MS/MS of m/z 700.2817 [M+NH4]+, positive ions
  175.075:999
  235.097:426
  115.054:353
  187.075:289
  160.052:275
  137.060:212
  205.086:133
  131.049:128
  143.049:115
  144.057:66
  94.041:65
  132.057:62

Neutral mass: 682.2473
So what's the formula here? C32H42O16
Assigned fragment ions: 235.097 C13H15O4+, 175.075 C11H11O2+, 115.054 C9H7+
Unsaturation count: 12
Compound: Pinoresinol diglucoside
Best-matching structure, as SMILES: COc1cc(C2OCC3C(c4ccc(OC5OC(CO)C(O)C(O)C5O)c(OC)c4)OCC23)ccc1OC1OC(CO)C(O)C(O)C1O
MS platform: Orbitrap ID-X, MSn scans merged into one pseudo-MS2
Energy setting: stepped or merged NCE 15/20/40/60
